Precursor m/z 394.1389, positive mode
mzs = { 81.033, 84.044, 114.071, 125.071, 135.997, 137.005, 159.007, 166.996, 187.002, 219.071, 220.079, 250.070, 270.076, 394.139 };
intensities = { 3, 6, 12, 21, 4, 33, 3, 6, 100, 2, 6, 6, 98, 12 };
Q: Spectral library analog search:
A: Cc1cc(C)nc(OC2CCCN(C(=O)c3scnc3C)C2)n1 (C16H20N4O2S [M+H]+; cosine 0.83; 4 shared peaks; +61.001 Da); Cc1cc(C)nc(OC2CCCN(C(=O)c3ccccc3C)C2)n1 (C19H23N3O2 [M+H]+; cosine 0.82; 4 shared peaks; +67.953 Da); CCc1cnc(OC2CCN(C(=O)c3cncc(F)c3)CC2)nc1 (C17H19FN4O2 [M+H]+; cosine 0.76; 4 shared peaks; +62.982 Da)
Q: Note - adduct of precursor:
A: [M+H]+
Q: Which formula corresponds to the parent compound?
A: C19H21F2N3O2S
Q: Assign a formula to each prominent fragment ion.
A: 270.076 C13H14F2NOS+, 187.002 C8H5F2OS+, 137.005 C7H5OS+
Q: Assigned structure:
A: Cc1cc(OC2CCCN(C(=O)c3ccccc3SC(F)F)C2)nc(C)n1
Q: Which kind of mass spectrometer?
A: Orbitrap ID-X
Q: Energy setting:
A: stepped or merged NCE 15/20/30/60
